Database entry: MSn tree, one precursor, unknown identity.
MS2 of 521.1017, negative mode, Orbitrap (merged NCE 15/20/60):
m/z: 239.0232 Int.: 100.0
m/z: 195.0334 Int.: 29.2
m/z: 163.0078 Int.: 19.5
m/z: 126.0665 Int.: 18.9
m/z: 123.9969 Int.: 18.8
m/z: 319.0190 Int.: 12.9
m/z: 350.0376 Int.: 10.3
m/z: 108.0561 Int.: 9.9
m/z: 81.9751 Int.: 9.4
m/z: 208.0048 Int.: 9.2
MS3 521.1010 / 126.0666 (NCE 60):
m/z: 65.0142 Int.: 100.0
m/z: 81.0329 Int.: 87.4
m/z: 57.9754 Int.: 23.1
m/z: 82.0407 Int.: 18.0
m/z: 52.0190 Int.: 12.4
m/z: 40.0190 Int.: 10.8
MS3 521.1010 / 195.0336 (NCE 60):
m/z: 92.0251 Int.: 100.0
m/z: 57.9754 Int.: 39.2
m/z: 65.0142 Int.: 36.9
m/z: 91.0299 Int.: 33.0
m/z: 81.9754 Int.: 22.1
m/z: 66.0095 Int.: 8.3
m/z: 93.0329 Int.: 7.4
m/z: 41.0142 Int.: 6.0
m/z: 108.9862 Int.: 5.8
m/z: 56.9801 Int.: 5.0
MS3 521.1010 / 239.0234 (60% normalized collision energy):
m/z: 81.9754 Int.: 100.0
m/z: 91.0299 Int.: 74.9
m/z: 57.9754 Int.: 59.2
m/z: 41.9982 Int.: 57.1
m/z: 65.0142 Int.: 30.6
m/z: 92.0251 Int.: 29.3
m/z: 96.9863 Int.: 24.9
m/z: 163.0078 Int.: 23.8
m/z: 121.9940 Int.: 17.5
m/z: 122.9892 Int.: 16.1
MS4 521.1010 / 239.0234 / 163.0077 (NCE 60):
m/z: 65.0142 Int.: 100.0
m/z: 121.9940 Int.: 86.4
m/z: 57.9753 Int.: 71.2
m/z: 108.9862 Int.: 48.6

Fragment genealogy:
C19H21N8O6S2-, minus C14H13N5O5S2 gives C5H8N3O-
ADDUCT	[M-H]-
FORMULA	C19H22N8O6S2
NAME	cefoselisum
SMILES	CON=C(C(=O)NC1C(=O)N2C(C(=O)O)=C(Cn3ccc(=N)n3CCO)CSC12)c1csc(N)n1
